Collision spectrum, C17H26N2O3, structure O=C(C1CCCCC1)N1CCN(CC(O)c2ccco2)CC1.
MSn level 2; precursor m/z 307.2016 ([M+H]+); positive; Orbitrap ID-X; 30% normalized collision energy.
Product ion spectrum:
S [>30%]	83.0854 [C6H11+]; 179.1180 [C10H15N2O+]; 289.1914 [C17H25N2O2+]
M [5-30%]	55.0542 [C4H7+]; 97.0760 [C5H9N2+]; 111.0804 [C7H11O+]; 178.1101 [C10H14N2O+]; 209.1650 [C12H21N2O+]
W [<5%]	71.0602; 154.1227 [C9H16NO+]; 177.1025 [C10H13N2O+]; 180.1384 [C11H18NO+]; 207.1494 [C12H19N2O+]; 246.1486 [C15H20NO2+]; 307.2022 [C17H27N2O3+]
